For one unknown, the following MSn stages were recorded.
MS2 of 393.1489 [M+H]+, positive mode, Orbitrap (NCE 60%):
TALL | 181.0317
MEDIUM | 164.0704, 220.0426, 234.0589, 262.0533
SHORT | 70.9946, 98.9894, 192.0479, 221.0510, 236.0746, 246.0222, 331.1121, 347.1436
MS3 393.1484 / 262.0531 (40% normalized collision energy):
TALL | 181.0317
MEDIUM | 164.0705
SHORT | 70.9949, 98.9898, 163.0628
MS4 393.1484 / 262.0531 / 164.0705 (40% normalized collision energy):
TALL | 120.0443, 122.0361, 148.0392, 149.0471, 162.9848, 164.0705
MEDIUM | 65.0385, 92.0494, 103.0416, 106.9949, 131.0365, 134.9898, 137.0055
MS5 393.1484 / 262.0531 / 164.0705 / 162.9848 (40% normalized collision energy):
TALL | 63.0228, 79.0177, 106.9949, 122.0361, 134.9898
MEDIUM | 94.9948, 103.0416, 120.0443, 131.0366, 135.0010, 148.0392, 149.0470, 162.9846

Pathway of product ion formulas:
C19H25N2O5S+, minus C6H13NO2 gives C13H12NO3S+
Give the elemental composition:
C19H24N2O5S
What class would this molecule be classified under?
Amino acids, peptides, and analogues
Name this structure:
EiM08-12818
Tentative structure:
COc1ccc(-c2nc(C)c(C(=O)NC(CC(C)C)C(=O)O)s2)cc1OC
